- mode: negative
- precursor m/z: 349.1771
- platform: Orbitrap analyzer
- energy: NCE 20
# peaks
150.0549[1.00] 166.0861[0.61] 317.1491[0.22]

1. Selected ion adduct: [M-H]-
2. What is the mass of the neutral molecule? 350.1842
3. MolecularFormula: C18H26N2O5
4. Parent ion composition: C18H25N2O5-
5. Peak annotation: 317.1491 C17H21N2O4-
6. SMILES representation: COC(=O)C(CC(C)C)NC(=O)CCNC(=O)c1ccc(OC)cc1
